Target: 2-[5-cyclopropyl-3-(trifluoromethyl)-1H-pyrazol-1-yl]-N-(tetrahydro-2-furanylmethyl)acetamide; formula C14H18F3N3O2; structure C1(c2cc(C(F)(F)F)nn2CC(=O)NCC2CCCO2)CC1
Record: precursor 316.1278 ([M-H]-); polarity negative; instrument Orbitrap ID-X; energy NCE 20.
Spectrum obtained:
169.0571;20 <C8H7F2N2->, 187.0478;10 <C8H6F3N2->, 189.0635;44 <C8H8F3N2->, 316.1264;100 <C14H17F3N3O2->
